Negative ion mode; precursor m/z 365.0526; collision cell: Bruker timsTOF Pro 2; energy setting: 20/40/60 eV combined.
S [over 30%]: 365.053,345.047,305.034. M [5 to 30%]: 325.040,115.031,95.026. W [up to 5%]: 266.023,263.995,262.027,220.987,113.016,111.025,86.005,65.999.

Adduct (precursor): [M-H]-. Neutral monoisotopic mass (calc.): 366.0594. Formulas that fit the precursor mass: C14H14ClF3N2O4 (+1.2 ppm), C18H8F6N2 (+1.9 ppm), C10H15F5N4OS2 (-2.4 ppm), C13H9F3N8S (-6.6 ppm), C9H12ClF5N6O2 (-8.6 ppm); 164 CHNOPSFCl formulas within 10 ppm. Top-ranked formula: C14H14ClF3N2O4. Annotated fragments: 345.047 C14H12ClF2N2O4-; 325.040 C14H11ClFN2O4-; 305.034 C14H10ClN2O4-. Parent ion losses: FH (hydrogen fluoride) to 345.047. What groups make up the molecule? amide, benzene ring, trifluoromethyl, aryl chloride. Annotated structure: O=C(CNC(=O)c1cc(Cl)c2c(c1)OCCCO2)NCC(F)(F)F.
